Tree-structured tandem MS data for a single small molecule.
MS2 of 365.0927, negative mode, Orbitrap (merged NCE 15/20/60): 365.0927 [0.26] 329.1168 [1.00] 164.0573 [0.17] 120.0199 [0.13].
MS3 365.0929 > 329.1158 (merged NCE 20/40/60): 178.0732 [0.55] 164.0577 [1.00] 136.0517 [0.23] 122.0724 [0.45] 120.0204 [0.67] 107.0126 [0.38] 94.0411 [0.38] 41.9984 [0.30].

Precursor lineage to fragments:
C15H15ClFN6O2- -(ClH)-> C15H14FN6O2-
Name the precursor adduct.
[M+Cl]-
Determine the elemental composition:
C15H15FN6O2
Suggested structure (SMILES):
CCn1nnc2c(=O)n(CC(=O)NCc3ccc(F)cc3)cnc21
